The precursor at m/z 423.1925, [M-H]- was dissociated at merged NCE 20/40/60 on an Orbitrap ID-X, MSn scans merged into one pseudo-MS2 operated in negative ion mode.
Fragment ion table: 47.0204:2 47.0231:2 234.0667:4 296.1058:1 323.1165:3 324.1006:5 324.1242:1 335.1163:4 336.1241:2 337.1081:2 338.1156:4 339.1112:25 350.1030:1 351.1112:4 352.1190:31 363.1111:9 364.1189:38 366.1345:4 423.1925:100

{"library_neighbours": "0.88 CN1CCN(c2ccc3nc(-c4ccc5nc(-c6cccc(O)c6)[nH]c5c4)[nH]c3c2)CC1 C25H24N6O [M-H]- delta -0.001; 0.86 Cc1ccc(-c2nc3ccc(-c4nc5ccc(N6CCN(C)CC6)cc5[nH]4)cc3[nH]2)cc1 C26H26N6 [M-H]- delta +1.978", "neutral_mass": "424.2012", "formula": "C25H24N6O", "fragments": "364.1189 C22H14N5O-; 363.1111 C22H13N5O-; 352.1190 C21H14N5O-; 339.1112 C20H13N5O-; 324.1006 C20H12N4O-", "rdbe": "17", "class": "Phenylbenzimidazoles", "smiles": "CN1CCN(c2ccc3nc(-c4ccc5nc(-c6ccc(O)cc6)[nH]c5c4)[nH]c3c2)CC1", "name": "Pibenzimol"}
